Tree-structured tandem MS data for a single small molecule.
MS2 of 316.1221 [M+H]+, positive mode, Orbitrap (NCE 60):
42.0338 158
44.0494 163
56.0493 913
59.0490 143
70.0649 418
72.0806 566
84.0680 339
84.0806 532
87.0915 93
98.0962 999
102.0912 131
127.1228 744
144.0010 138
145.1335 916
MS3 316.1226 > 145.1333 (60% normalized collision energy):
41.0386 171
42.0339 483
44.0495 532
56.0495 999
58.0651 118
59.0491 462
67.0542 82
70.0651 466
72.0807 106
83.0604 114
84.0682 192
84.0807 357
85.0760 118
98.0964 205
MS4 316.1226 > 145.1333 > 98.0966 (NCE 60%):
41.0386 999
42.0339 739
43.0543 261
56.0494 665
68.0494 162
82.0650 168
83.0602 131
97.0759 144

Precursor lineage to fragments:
C14H20ClFN3O2+ -(C7H3ClFNO)-> C7H17N2O+ -(CH5NO)-> C6H12N+
Question: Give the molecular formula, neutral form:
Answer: C14H19ClFN3O2
Question: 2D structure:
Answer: CC(O)CN1CCN(C(=O)Nc2cc(F)cc(Cl)c2)CC1
